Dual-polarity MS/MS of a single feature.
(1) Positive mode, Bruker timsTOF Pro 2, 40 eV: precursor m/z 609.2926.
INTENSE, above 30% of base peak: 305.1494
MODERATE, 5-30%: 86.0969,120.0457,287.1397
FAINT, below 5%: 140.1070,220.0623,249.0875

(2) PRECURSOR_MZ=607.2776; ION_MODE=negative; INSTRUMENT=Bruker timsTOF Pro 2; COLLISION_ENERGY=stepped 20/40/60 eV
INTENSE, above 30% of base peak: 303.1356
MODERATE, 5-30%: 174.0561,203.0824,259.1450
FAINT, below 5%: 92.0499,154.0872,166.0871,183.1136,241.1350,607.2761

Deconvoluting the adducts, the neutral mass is 304.1427 from 609.2926 as [2M+H]+, 304.1424 from 607.2776 as [2M-H]-.
Assigned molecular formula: C16H20N2O4
Main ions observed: from the [2M+H]+ precursor, 305.1494 C16H21N2O4+; 287.1397 C16H19N2O3+; 120.0457 C7H6NO+; 86.0969 C5H12N+
Canonical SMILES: CC(C)CN1CC(C(=O)Nc2cccc(C(=O)O)c2)CC1=O
